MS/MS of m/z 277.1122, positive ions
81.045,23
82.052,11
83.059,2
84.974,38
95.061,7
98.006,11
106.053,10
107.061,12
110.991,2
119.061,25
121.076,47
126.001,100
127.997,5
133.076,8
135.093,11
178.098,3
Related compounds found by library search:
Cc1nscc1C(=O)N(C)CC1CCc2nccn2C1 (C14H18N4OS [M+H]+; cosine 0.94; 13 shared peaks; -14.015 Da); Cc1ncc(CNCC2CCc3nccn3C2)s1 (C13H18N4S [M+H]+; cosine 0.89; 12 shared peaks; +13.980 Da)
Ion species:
[M+H]+
Molecular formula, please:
C13H16N4OS
Can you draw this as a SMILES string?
n12ccnc1CCC(CNC(=O)c1csnc1C)C2
Identify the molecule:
N-({5H,6H,7H,8H-imidazo[1,2-a]pyridin-6-yl}methyl)-3-methyl-1,2-thiazole-4-carboxamide
Which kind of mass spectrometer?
Bruker timsTOF Pro 2
CE:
60 eV
Collision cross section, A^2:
166.1
